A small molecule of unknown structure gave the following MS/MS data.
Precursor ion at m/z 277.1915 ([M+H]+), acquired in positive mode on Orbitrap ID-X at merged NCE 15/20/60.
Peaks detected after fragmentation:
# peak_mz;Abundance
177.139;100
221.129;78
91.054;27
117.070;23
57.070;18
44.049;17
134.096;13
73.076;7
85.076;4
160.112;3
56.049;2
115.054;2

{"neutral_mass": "276.1838", "neutral_losses": "C4H8 (butene) to 221.129; C5H8O2 (C5H8O2 (Boc group as isobutene + CO2)) to 177.139", "diagnostic_ions": "91.054 = benzyl/tropylium; 57.070 = butyl cation", "formula": "C16H24N2O2", "rdbe": "6", "smiles": "CC(C)(C)OC(=O)N1CCNC(Cc2ccccc2)C1", "name": "1-BOC-3-BENZYLPIPERAZINE"}
